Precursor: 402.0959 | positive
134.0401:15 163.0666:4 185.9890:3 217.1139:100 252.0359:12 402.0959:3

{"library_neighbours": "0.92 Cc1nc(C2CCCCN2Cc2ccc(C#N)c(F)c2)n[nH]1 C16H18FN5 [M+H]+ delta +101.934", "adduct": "[M+H]+", "neutral_mass": "401.0877", "formula": "C19H17ClFN5S", "fragments": "252.0359 C11H11ClN3S+; 217.1139 C13H14FN2+; 134.0401 C8H5FN+", "class": "Piperidines / Benzylpiperidines", "smiles": "C1(Nc2ncnc3sc(Cl)cc23)CCN(Cc2ccc(F)c(C#N)c2)CC1", "instrument": "Orbitrap ID-X", "collision_energy": "30% (normalized)"}
